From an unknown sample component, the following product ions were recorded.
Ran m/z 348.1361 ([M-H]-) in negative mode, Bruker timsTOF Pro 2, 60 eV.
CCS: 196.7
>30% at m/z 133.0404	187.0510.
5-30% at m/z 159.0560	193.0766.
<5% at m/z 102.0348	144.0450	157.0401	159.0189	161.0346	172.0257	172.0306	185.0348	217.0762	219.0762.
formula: C20H19N3O3
groups: amide, methoxy, benzene ring, pyridine
smiles: c1cc(C(=O)Nc2cccc(NC(=O)C(C)OC)c2)nc2ccccc12
